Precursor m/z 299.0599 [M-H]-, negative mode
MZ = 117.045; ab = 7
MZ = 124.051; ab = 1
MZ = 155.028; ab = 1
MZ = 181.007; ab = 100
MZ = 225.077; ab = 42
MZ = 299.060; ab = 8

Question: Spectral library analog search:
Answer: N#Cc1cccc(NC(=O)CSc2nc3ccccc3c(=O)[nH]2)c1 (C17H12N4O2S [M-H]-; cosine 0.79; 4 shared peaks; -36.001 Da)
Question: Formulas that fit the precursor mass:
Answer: C9H12F4N4OS (+1.3 ppm), C14H12N4O2S (-3.1 ppm), C8H17ClN4O4S (+4.2 ppm); 25 CHNOPSFCl formulas within 5 ppm
Question: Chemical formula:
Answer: C14H12N4O2S
Question: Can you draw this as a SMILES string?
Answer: c1c(C)[nH]c(SCC(=O)Nc2ccccc2C#N)nc1=O
Question: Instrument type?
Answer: Orbitrap ID-X
Question: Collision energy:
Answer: 15% (normalized)
